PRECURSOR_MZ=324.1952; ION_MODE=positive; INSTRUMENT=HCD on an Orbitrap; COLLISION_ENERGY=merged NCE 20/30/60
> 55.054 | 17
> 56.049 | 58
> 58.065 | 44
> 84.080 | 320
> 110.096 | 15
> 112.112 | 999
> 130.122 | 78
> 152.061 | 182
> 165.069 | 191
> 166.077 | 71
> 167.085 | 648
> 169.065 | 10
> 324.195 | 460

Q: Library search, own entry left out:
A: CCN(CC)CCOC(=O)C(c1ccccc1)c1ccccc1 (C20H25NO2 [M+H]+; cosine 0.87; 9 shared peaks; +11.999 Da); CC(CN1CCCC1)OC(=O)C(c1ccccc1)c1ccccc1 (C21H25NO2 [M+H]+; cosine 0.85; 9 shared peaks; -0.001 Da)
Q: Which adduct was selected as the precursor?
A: [M+H]+
Q: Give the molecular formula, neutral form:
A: C21H25NO2
Q: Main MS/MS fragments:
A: 167.085 C13H11+, 112.112 C7H14N+, 84.080 C5H10N+
Q: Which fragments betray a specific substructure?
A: 84.080 = tetrahydropyridinium (piperidine type)
Q: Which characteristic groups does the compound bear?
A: ester, tertiary amine, benzene ring, piperidine
Q: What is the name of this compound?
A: piperidolate
Q: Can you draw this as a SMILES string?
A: CCN1CCCC(OC(=O)C(c2ccccc2)c2ccccc2)C1
